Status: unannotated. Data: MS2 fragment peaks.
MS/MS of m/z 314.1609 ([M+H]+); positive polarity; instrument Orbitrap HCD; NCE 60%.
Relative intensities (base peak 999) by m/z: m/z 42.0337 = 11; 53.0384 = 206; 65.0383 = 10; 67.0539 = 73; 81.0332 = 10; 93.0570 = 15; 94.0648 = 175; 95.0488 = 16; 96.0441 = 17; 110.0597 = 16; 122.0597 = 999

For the [M+H]+ case the neutral comes to 314.1609 - 1.0073 = 313.1536 Da.
Of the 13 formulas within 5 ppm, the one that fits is C16H19N5O2 (-0.8 ppm, RDBE 10).
Interpreting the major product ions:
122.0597 C7H8NO+, loss of C9H12N4O
94.0648 C6H8N+, loss of C10H12N4O2
67.0539 C5H7+, loss of C11H13N5O2
53.0384 C4H5+, loss of C12H15N5O2
Portions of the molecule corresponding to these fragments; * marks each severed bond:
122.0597 *Cc1ccc(OC)nc1
94.0648 *Cc1ccc(*)nc1
Pretty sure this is N-{1-[(6-METHOXYPYRIDIN-3-YL)METHYL]PYRROLIDIN-3-YL}PYRAZINE-2-CARBOXAMIDE, C16H19N5O2, SMILES C(=O)(NC1CCN(Cc2ccc(OC)nc2)C1)c1cnccn1.
